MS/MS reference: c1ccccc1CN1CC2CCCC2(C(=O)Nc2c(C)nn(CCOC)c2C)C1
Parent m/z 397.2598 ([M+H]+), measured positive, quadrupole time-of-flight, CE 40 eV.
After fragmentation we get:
m/z (Th)	Rel. Int.
91.054	999
228.139	829
200.144	445
260.176	310
379.249	218
198.128	77
397.260	57
167.118	50
182.129	48
168.114	35
120.081	34
81.070	33
Collision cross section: 204.3
